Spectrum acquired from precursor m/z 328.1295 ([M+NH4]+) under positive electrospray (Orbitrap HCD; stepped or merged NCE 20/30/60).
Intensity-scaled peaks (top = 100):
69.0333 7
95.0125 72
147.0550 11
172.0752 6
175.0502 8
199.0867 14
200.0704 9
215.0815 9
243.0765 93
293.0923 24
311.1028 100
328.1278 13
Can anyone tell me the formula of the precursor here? C17H18N3O4+. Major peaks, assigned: 311.1028 C17H15N2O4+; 293.0923 C17H13N2O3+; 243.0765 C13H11N2O3+; 199.0867 C12H11N2O+; 95.0125 C5H3O2+. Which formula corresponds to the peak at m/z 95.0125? C5H3O2+. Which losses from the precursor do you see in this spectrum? H3N (ammonia from the adduct) to 311.1028. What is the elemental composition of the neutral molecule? C17H14N2O4. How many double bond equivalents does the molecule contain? 12. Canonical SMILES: Cc1ccc(NC(=O)c2ccco2)cc1NC(=O)c1ccco1.
